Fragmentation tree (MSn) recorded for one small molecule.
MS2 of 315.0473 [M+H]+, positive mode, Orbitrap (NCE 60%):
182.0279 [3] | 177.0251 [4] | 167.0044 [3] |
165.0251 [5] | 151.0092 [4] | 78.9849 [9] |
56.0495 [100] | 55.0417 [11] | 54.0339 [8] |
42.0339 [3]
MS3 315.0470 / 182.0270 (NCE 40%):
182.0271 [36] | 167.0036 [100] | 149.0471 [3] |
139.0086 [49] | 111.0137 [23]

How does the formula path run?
C12H15N2O4S2+, minus C4H7NO2S gives C8H8NO2S+
Proposed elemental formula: C12H14N2O4S2
Report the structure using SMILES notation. COc1cccc2sc(OC3CN(S(C)(=O)=O)C3)nc12
